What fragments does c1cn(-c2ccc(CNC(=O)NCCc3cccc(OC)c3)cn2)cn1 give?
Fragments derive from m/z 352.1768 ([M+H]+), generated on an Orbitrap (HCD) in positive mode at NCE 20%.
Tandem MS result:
{352.176, 100}
{274.135, 85}
{201.077, 48}
{95.060, 23}
{83.060, 20}
{175.098, 3}
